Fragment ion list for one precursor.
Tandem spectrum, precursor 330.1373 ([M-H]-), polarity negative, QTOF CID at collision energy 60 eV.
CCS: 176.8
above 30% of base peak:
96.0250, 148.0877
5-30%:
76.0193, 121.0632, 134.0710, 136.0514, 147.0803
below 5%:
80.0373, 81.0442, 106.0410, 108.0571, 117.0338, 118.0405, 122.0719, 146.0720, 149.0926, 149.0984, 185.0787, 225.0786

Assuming [M-H]-, subtracting the adduct gives 330.1373 + 1.0073 = 331.1446 Da for the neutral.
Of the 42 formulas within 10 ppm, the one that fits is C16H18FN5O2 (+0.4 ppm, RDBE 10).
Annotated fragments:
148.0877 C8H10N3-, loss of C8H7FN2O2
136.0514 C6H6N3O-, loss of C10H11FN2O
134.0710 C7H8N3-, loss of C9H9FN2O2
122.0719 C6H8N3-, loss of C10H9FN2O2
108.0571 C5H6N3-, loss of C11H11FN2O2
96.0250 C5H3FN-, loss of C11H14N4O2
76.0193 C5H2N-, loss of C11H15FN4O2
Suggested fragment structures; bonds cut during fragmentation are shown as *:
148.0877 *CCC(*)c1nc(C2CC2)n[nH]1
134.0710 *CC(*)c1nc(C2CC2)n[nH]1
122.0719 *C(*)c1nc(C2CC2)n[nH]1
108.0571 *c1nc(C2CC2)n[nH]1
Verdict: c1(C(=O)NCC2CCC(c3nc(C4CC4)n[nH]3)O2)ccncc1F (formula C16H18FN5O2).
